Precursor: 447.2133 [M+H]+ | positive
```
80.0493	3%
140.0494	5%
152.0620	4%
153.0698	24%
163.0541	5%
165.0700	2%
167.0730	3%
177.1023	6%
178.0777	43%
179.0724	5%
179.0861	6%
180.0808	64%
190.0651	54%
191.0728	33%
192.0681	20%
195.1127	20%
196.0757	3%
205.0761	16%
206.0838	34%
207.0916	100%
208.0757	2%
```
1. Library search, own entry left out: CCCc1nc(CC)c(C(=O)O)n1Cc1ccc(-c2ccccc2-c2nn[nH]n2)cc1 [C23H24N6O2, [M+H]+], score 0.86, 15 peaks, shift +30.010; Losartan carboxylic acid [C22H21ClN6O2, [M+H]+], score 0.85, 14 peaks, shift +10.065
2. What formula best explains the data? C24H26N6O3
3. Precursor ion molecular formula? C24H27N6O3+
4. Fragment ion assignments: 207.0916 C14H11N2+, 206.0838 C14H10N2+, 153.0698 C12H9+
5. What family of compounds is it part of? Benzenoids > Benzene and substituted derivatives > Biphenyls and derivatives
6. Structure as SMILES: CCCc1nc(C(C)(C)O)c(C(=O)O)n1Cc1ccc(-c2ccccc2-c2nn[nH]n2)cc1
7. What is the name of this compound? Olmesartan
8. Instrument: Orbitrap ID-X
9. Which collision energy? NCE 60
